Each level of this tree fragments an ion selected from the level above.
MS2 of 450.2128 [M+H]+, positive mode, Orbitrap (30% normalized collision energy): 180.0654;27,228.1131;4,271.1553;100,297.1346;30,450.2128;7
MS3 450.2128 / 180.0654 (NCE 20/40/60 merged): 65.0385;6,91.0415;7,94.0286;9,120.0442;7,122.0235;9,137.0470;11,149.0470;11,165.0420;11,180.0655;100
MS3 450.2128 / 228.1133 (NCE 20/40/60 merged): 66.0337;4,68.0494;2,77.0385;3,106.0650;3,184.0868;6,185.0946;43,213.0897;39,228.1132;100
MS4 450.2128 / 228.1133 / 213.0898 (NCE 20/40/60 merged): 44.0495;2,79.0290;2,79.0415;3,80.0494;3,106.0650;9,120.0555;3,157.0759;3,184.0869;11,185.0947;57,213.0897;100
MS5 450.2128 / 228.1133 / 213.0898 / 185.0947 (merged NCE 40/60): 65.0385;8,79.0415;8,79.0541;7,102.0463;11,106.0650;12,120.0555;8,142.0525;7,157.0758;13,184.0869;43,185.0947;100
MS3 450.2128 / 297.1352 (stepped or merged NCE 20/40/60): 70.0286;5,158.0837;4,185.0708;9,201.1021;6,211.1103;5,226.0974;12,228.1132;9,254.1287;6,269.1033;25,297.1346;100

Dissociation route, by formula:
C24H28N5O4+, minus C15H18N4O gives C9H10NO3+
C24H28N5O4+, minus C11H14N2O3 gives C13H14N3O+, minus CH3 gives C12H11N3O+, minus CO gives C11H11N3+
C24H28N5O4+, minus C8H11NO2 gives C16H17N4O2+
Formula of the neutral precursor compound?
C24H27N5O4
Inferred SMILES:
COc1ccc(-c2ccc(N3CCN(C(=O)Nc4cc(OC)cc(OC)c4)CC3)nn2)cc1
